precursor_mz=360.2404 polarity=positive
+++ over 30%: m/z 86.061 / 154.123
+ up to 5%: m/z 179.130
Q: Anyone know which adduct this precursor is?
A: [M+H]+
Q: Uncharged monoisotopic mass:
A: 359.2321
Q: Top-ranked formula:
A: C19H29N5O2
Q: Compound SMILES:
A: Cc1nccnc1N1CCN(C(=O)C2COCCN2C2CCCC2)CC1
Q: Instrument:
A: Bruker timsTOF Pro 2
Q: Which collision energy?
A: 40 eV
Q: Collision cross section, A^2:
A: 190.0
